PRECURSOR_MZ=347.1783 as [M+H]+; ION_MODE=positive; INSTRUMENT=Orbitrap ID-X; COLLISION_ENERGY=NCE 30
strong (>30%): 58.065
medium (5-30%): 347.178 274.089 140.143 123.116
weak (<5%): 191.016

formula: C19H26N2O2S
name: N-(2,2,6,6-tetramethylpiperidin-4-yl)naphthalene-1-sulfonamide
smiles: CC1(C)CC(NS(=O)(=O)c2cccc3ccccc23)CC(C)(C)N1
